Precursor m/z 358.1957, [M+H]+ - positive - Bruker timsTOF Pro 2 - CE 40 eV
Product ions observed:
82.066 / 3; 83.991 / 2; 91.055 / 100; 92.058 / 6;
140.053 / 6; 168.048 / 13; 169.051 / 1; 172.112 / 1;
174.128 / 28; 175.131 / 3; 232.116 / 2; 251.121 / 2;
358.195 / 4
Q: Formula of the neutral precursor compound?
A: C20H27N3OS
Q: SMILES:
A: CC(C)(C)c1ncc(C(=O)NC2CCN(Cc3ccccc3)CC2)s1
